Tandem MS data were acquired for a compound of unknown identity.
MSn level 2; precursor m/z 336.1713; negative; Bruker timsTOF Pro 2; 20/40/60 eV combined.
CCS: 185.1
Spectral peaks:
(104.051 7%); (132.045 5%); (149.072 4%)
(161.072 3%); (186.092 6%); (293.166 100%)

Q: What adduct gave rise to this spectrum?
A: [M-H]-
Q: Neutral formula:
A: C20H23N3O2
Q: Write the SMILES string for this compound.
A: Cc1ccccc1C1(CNC(=O)NC(C(N)=O)c2ccccc2)CC1
